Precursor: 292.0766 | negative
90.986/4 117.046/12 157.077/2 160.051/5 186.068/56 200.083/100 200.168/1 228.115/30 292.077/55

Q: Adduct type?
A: [M-H]-
Q: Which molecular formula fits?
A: C13H15N3O3S
Q: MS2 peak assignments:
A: 228.115 C13H14N3O-, 200.083 C11H10N3O-, 186.068 C10H8N3O-, 160.051 C8H6N3O-, 117.046 C7H5N2-
Q: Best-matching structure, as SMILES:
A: CC1CN(C(=O)c2n[nH]c3ccccc23)CCS1(=O)=O
Q: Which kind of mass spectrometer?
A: Bruker timsTOF Pro 2
Q: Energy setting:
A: 20 eV
Q: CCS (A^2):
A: 164.5
